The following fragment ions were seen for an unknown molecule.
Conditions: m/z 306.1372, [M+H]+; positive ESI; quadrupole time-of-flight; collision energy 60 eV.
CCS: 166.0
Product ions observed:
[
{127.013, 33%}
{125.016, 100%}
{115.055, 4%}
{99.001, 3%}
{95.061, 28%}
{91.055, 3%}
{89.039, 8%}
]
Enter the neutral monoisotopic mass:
305.1295
Identify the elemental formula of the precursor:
C16H21ClN3O+
Interpreted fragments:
125.016 C7H6Cl+, 115.055 C9H7+, 95.061 C5H7N2+
m/z 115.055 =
C9H7+
What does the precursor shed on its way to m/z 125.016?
C9H15N3O
Which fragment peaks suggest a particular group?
125.016 = chlorobenzyl
Write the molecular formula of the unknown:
C16H20ClN3O
Ring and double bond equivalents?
8
Functional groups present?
amide, benzene ring, imidazole, aryl chloride
Compound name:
2-(2-chlorophenyl)-N,2-dimethyl-N-[(1-methyl-1H-imidazol-2-yl)methyl]propanamide
Structure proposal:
CN(Cc1nccn1C)C(=O)C(C)(C)c1ccccc1Cl
